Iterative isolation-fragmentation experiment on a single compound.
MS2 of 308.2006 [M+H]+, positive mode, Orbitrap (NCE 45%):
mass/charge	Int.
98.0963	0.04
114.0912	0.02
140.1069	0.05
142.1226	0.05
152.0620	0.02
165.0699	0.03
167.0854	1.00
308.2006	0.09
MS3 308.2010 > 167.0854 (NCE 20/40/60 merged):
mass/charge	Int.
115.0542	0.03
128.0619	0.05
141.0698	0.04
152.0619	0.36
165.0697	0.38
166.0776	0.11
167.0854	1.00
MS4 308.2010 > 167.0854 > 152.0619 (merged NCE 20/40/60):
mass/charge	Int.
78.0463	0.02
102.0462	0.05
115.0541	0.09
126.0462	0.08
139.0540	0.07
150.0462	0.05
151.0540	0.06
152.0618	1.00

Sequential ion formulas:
C21H26NO+ -(C8H15NO)-> C13H11+ -(CH3)-> C12H8+
Q: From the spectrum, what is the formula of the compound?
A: C21H25NO
Q: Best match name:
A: benztropine
Q: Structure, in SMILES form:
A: CN1C2CCC1CC(OC(c1ccccc1)c1ccccc1)C2
